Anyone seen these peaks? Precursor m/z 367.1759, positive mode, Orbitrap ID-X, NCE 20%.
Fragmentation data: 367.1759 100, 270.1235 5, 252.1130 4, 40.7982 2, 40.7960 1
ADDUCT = [M+H]+
NEUTRAL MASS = 366.1692
CANDIDATE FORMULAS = C16H26F3N2O2P (+0.6 ppm), C15H23ClN8O (+0.8 ppm), C12H23F5N4O3 (-1.1 ppm), C20H22N4O3 (-1.5 ppm), C14H28Cl2N6O (-4.2 ppm); 33 CHNOPSFCl formulas within 5 ppm
FORMULA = C20H22N4O3
SMILES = Cc1nc2c3ccccc3nn2c(C)c1CCC(=O)N1CCCC1C(=O)O
